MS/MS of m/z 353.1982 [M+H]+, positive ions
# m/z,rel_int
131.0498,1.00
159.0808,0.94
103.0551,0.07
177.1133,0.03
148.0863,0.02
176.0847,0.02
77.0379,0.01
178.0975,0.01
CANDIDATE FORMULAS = C20H24N4O2 (+2.8 ppm), C18H34Cl2O2 (-7.6 ppm), C18H23F3N4 (+9.8 ppm); 39 CHNOPSFCl formulas within 10 ppm
FORMULA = C20H24N4O2
PRECURSOR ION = C20H25N4O2+
FRAGMENTS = 159.0808 C11H11O+; 131.0498 C9H7O+; 103.0551 C8H7+
NAME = 3-[1-(4-cyclobutylbenzoyl)piperidin-3-yl]-1H-pyrazole-4-carboxamide
SMILES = c1(C(N)=O)c[nH]nc1C1CCCN(C(=O)c2ccc(C3CCC3)cc2)C1
INSTRUMENT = Bruker timsTOF Pro 2
COLLISION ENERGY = 40 eV
CCS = 189.8
